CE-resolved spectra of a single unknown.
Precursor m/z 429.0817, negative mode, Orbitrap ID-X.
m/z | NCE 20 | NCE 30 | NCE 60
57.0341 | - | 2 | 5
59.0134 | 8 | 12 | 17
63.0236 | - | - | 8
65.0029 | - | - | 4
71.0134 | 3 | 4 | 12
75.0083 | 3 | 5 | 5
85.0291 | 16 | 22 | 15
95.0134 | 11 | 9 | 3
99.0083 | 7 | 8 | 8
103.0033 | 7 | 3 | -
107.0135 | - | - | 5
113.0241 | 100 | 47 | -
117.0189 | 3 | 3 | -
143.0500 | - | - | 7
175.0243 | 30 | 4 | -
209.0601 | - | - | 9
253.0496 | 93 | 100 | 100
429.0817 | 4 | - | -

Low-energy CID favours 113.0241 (C5H5O3-), whereas high-energy CID favours 253.0496 (C15H9O4-).
Question: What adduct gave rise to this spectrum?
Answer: [M-H]-
Question: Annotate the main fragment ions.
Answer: 253.0496 C15H9O4-, 175.0243 C6H7O6-, 113.0241 C5H5O3-, 95.0134 C5H3O2-, 85.0291 C4H5O2-, 71.0134 C3H3O2-, 59.0134 C2H3O2-
Question: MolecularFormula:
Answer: C21H18O10
Question: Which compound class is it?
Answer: Flavonoid glycosides
Question: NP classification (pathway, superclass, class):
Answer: Shikimates and Phenylpropanoids / Flavonoids / Flavones
Question: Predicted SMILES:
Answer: c1(-c2ccccc2)cc(=O)c2c(O)cc(OC3OC(C(=O)O)C(O)C(O)C3O)cc2o1
Question: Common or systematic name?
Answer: Chrysin 7-glucuronide
Question: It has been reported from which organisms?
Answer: Scutellaria comosa, Scutellaria schachristanica, Scutellaria scandens, Scutellaria ramosissima and others
